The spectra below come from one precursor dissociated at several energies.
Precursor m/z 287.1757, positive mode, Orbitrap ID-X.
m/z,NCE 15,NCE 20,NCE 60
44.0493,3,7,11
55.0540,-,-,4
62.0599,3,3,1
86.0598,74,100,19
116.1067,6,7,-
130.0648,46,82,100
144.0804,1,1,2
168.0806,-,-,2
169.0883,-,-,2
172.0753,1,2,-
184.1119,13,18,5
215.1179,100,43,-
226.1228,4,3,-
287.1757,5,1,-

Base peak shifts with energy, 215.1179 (C13H15N2O+) first, then 130.0648 (C9H8N+) at the top of the ramp.
ADDUCT: [M+H]+
FRAGMENTS: 215.1179 C13H15N2O+; 130.0648 C9H8N+; 86.0598 C4H8NO+; 44.0493 C2H6N+
FORMULA: C17H22N2O2
SMILES: C=C(C)COCCNC(=O)CCc1c[nH]c2ccccc12
